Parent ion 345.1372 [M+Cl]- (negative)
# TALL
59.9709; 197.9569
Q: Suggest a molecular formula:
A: C19H22N2O2
Q: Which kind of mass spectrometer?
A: Orbitrap ID-X
Q: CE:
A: 60% (normalized)
